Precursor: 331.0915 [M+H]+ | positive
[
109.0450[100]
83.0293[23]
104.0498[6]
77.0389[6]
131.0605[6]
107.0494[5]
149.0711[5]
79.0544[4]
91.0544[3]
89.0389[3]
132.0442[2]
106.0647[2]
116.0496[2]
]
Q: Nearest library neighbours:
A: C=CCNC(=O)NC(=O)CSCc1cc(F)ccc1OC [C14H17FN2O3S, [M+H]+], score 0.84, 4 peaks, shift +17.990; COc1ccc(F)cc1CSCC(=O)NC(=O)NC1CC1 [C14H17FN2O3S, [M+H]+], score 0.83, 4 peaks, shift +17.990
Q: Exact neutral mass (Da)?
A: 330.0838
Q: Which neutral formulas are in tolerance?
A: C17H15FN2O2S (+1.2 ppm), C22H12F2O (-4.2 ppm), C12H15F5N2OS (+5.1 ppm); 83 CHNOPSFCl formulas within 10 ppm
Q: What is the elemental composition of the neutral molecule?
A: C17H15FN2O2S
Q: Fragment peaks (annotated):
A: 131.0605 C8H7N2+; 109.0450 C7H6F+; 91.0544 C7H7+; 79.0544 C6H7+; 77.0389 C6H5+
Q: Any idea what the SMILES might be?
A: Cc1ccccc1-c1noc(CS(=O)Cc2cccc(F)c2)n1
Q: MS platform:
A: Bruker timsTOF Pro 2
Q: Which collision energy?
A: 60 eV
Q: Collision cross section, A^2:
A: 164.9
